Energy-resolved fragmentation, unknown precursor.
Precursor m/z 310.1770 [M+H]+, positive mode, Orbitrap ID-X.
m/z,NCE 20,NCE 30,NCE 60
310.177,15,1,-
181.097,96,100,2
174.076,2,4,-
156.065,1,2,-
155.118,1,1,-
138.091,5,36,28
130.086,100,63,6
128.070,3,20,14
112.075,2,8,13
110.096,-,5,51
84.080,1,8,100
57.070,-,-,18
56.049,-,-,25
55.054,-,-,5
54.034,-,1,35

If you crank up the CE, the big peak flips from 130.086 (C6H12NO2+) to 84.080 (C5H10N+).
{"formula": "C15H23N3O4", "smiles": "CC(C)(C)c1coc(CNC(=O)N2CCCC(C(=O)O)C2)n1"}
